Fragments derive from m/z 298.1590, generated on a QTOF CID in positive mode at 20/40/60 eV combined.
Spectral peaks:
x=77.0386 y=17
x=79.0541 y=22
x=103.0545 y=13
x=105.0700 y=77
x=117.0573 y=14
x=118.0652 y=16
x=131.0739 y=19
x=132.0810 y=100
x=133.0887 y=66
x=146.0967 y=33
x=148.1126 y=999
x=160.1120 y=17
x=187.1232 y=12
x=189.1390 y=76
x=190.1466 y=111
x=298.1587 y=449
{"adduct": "[M+H]+", "fragments": "190.1466 C12H18N2+, 189.1390 C12H17N2+, 148.1126 C10H14N+, 146.0967 C10H12N+, 133.0887 C9H11N+, 132.0810 C9H10N+, 105.0700 C8H9+", "formula": "C14H23N3O2S", "smiles": "Cc1cccc(C)c1N1CCN(S(=O)(=O)N(C)C)CC1"}
